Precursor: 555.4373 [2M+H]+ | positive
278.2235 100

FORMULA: C16H27N3O
FRAGMENTS: 278.2235 C16H28N3O+
INSTRUMENT: Bruker timsTOF Pro 2
COLLISION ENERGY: 20 eV
CCS: 241.5
